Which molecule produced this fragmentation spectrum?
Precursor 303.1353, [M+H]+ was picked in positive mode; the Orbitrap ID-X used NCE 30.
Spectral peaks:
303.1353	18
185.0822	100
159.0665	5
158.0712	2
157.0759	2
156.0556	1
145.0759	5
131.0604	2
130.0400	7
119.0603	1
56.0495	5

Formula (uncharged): C17H14N6. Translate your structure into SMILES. c1cc2c(N3CC(n4cnc5ccccc54)C3)ncnc2cn1.
